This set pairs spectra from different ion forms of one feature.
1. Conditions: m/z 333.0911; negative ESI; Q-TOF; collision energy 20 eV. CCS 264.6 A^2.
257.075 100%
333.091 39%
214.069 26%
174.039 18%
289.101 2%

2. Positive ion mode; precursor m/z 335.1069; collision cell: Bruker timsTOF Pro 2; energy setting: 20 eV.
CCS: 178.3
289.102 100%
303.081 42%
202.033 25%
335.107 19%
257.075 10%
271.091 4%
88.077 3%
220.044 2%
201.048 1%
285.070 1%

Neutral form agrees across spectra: 334.0984 from 333.0911 as [M-H]-, 334.0996 from 335.1069 as [M+H]+.
1. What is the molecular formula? C16H18N2O4S
2. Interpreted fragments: from the [M+H]+ precursor, 303.081 C15H15N2O3S+; 289.102 C15H17N2O2S+; 271.091 C15H15N2OS+; 257.075 C14H13N2OS+; 202.033 C11H8NOS+
3. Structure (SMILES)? COCC(C)(NC(=O)c1csc(-c2ccccc2C)n1)C(=O)O
4. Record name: 3-methoxy-2-methyl-2-{[2-(2-methylphenyl)-1,3-thiazol-4-yl]formamido}propanoic acid
